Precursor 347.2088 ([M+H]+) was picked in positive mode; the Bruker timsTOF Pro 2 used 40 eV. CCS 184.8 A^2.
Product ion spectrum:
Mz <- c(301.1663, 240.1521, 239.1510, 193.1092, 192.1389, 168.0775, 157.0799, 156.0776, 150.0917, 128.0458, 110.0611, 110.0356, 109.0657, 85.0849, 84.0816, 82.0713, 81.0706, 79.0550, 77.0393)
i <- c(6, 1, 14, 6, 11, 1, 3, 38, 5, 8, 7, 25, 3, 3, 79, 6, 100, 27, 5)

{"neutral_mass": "346.2005", "precursor_ion": "C18H27N4O3+", "fragments": "156.0776 C6H10N3O2+; 110.0356 C4H4N3O+; 84.0816 C5H10N+; 81.0706 C6H9+; 79.0550 C6H7+", "diagnostic_ions": "84.0816 = tetrahydropyridinium (piperidine type)", "formula": "C18H26N4O3", "rdbe": "8", "groups": "ester; amide; piperidine; pyrazole", "smiles": "CCOC(=O)c1c[nH]n(C2CCN(C(=O)C3CC=CCC3)CC2)c1=N"}
